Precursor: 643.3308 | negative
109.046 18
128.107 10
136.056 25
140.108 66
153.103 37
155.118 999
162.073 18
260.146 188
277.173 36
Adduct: [2M-H]-
Formula: C17H23FN2O3
Fragments: 260.146 C16H19FNO-; 155.118 C8H15N2O-; 153.103 C8H13N2O-; 140.108 C8H14NO-
Smiles: c1c(F)cccc1C1CN(C(=O)C(CC)(CC)C(=O)O)CC1N
Instrument: Bruker timsTOF Pro 2
Collision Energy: 60 eV
Ccs: 248.0
